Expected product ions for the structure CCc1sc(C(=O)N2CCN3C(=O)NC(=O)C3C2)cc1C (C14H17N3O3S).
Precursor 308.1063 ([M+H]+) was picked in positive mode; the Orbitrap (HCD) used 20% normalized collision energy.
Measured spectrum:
79.0211,3
103.0575,6
140.0454,5
148.1120,2
153.0367,100
200.0665,45
308.1061,18
